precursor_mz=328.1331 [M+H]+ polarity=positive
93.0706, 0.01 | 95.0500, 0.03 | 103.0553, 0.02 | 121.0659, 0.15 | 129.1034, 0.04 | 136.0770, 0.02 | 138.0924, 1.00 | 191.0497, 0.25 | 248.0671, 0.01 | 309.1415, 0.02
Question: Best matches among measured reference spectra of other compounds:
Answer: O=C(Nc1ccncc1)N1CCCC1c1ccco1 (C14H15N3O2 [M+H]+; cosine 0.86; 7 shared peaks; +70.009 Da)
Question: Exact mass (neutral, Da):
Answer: 327.1253
Question: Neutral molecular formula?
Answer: C14H21N3O4S
Question: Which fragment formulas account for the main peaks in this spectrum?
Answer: 138.0924 C8H12NO+, 129.1034 C6H13N2O+, 121.0659 C8H9O+
Question: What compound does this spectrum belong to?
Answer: 2-(furan-2-yl)-N-(2-oxoazepan-3-yl)pyrrolidine-1-sulfonamide
Question: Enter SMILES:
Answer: c1coc(C2CCCN2S(=O)(=O)NC2CCCCNC2=O)c1
Question: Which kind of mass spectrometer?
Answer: Bruker timsTOF Pro 2
Question: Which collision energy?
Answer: 20 eV
Question: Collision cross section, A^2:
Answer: 166.7
